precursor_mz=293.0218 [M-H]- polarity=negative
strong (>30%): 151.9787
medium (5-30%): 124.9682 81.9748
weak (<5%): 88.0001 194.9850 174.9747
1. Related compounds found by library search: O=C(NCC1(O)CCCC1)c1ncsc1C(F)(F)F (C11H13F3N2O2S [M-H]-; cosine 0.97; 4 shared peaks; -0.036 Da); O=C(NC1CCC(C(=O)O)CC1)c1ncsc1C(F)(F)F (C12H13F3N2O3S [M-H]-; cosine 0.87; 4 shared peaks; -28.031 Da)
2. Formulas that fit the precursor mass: C10H9F3N2O3S (+1.6 ppm), C8H14F3O4PS (-4.0 ppm), C18H8F2S (-8.2 ppm), C7H13F2O8P (-8.6 ppm); 73 CHNOPSFCl formulas within 10 ppm
3. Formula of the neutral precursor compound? C10H9F3N2O3S
4. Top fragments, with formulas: 151.9787 C4HF3NS-, 81.9748 C3NS-
5. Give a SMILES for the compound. O=C(NCC1(C(=O)O)CC1)c1ncsc1C(F)(F)F
6. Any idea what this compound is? 1-({[5-(trifluoromethyl)-1,3-thiazol-4-yl]formamido}methyl)cyclopropane-1-carboxylic acid
7. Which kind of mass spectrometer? Bruker timsTOF Pro 2
8. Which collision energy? 40 eV
9. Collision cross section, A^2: 172.2
